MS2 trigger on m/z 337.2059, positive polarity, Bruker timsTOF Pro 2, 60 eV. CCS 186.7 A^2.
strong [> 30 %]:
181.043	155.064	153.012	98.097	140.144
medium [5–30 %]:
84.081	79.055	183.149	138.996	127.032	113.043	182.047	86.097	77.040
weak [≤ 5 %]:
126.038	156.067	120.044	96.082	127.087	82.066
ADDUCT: [M+H]+
NEUTRAL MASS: 336.1984
PRECURSOR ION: C17H29N4OS+
FRAGMENTS: 183.149 C10H19N2O+, 181.043 C8H9N2OS+, 155.064 C7H11N2S+, 153.012 C6H5N2OS+, 140.144 C9H18N+, 98.097 C6H12N+, 84.081 C5H10N+, 79.055 C6H7+
DIAGNOSTIC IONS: 84.081 = tetrahydropyridinium (piperidine type)
FORMULA: C17H28N4OS
RDBE: 6
SMILES: CCCCN1CCC(NC(=O)Nc2nc3c(s2)CCCC3)CC1
NAME: 1-(1-butylpiperidin-4-yl)-3-(4,5,6,7-tetrahydro-1,3-benzothiazol-2-yl)urea
